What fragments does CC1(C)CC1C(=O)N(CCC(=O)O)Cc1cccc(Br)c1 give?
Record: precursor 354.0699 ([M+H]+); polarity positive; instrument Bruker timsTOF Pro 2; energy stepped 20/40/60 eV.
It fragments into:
90.0472,5 / 97.0655,68 / 168.9654,66 / 197.9919,12 / 258.0124,100 / 336.0599,5 / 354.0697,10
